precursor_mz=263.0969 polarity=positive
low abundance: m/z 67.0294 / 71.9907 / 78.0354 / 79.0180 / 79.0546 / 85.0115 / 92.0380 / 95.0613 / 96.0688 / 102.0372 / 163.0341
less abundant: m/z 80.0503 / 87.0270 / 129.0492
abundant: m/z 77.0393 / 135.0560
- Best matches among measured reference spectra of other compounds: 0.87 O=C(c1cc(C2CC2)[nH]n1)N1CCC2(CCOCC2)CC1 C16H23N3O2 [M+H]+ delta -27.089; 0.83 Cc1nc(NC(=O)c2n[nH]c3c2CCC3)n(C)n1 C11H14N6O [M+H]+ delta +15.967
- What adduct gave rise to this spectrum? [M+H]+
- Formula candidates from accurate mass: C12H14N4OS (+3.0 ppm), C8H14N4O6 (-6.5 ppm), C7H14F4N4S (+8.0 ppm); 25 CHNOPSFCl formulas within 10 ppm
- Elemental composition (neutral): C12H14N4OS
- Can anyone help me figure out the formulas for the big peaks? 135.0560 C7H7N2O+, 129.0492 C5H9N2S+, 96.0688 C5H8N2+
- Putative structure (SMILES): Cc1nc(NC(=O)c2cc(C3CC3)[nH]n2)sc1C
- MS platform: Bruker timsTOF Pro 2
- Collision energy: 60 eV
- Collision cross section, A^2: 160.3
